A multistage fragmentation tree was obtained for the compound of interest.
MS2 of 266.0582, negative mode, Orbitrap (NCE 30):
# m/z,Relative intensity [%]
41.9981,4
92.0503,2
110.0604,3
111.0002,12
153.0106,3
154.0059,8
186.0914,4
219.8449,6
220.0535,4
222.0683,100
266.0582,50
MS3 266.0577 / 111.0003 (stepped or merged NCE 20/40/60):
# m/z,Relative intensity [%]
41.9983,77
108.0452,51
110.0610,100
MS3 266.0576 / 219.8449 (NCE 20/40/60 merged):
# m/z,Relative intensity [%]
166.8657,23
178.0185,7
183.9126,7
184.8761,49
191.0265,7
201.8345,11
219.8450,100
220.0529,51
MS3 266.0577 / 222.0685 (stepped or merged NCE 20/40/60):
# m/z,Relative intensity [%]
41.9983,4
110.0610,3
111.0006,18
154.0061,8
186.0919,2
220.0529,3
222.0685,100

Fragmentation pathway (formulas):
C13H13ClNO3-, minus C7H9NO3 gives C6H4Cl-
C13H13ClNO3-, minus CO2 gives C12H13ClNO-
1. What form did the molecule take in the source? [M-H]-
2. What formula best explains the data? C13H14ClNO3
3. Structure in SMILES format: O=C(O)C1CCN(C(=O)c2ccc(Cl)cc2)CC1
